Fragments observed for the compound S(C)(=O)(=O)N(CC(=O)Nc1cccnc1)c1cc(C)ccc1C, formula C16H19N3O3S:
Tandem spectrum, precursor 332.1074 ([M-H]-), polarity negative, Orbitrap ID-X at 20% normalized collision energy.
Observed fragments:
- 30-100%: 254.1292 [C15H16N3O-]
- 5-30%: 78.9853 [CH3O2S-]; 238.0537 [C11H12NO3S-]
- 0-5%: 252.1137 [C15H14N3O-]; 332.1068 [C16H18N3O3S-]
